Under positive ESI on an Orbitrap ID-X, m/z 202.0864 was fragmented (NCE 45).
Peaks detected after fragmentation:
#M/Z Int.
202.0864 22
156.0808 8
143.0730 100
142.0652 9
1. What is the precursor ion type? [M+H]+
2. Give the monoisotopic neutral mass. 201.0790
3. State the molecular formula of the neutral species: C12H11NO2
4. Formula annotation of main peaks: 156.0808 C11H10N+, 143.0730 C10H9N+, 142.0652 C10H8N+
5. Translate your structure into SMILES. O=C(O)CCc1cncc2ccccc12
